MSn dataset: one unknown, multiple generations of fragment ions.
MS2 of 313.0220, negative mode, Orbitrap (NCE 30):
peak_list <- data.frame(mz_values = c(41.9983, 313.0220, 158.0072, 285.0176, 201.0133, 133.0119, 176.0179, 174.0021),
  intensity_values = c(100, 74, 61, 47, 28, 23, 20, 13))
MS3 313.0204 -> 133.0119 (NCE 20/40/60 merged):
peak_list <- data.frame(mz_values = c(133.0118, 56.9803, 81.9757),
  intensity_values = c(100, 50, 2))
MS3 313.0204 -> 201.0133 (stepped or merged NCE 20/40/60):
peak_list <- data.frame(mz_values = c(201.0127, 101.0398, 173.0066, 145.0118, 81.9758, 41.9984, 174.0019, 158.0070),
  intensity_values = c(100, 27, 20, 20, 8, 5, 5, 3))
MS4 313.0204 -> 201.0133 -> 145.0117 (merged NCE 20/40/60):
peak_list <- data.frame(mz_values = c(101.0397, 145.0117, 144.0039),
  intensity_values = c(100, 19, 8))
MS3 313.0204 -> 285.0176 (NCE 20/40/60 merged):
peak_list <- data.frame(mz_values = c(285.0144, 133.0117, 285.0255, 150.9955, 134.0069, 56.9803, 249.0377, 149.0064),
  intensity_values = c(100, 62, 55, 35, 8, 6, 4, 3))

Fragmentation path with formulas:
C16H10ClN2OS- -(C8H5ClN2O)-> C8H5S-
C16H10ClN2OS- -(C6H5Cl)-> C10H5N2OS- -(CN2O)-> C9H5S-
Q: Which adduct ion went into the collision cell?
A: [M-H]-
Q: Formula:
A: C16H11ClN2OS
Q: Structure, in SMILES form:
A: O=C(NN=Cc1cccc(Cl)c1)c1csc2ccccc12
